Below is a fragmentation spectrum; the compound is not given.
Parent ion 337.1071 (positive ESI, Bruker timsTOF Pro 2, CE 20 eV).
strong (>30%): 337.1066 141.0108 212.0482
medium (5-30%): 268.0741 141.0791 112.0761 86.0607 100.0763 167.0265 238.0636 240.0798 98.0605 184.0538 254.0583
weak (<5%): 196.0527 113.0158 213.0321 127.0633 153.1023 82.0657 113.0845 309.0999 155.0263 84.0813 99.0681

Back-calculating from [M+H]+, 337.1071 - 1.0073 yields a neutral mass of 336.0998 Da.
93 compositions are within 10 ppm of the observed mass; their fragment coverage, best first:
C13H16N6O3S -1.9 ppm, 100%
C12H20N2O7S +2.1 ppm, 100%
C15H17ClN4O3 +2.7 ppm, 100%
Tied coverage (C15H17ClN4O3 / C13H16N6O3S). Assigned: C15H17ClN4O3 | +2.7 ppm | RDBE 9
MS2 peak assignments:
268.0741 C13H15ClNO3+, loss of C2H3N3
240.0798 C12H15ClNO2+, loss of C3H3N3O
238.0636 C12H13ClNO2+, loss of C3H5N3O
212.0482 C10H11ClNO2+, loss of C5H7N3O
141.0791 C5H9N4O+, loss of C10H9ClO2
141.0108 C7H6ClO+, loss of C8H12N4O2
112.0761 C6H10NO+, loss of C9H8ClN3O2
100.0763 C5H10NO+, loss of C10H8ClN3O2; methylene-morpholinium
86.0607 C4H8NO+, loss of C11H10ClN3O2
Candidate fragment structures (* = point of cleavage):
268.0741 *CC1CN(C(=O)COc2ccc(Cl)cc2)CCO1
141.0108 *COc1ccc(Cl)cc1
100.0763 *CC1CN(*)CCO1
86.0607 *C1CN(*)CCO1
The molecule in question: 2-(4-chlorophenoxy)-1-{2-[(1H-1,2,3-triazol-1-yl)methyl]morpholin-4-yl}ethan-1-one (C15H17ClN4O3), SMILES O=C(COc1ccc(Cl)cc1)N1CCOC(Cn2ccnn2)C1.
Closely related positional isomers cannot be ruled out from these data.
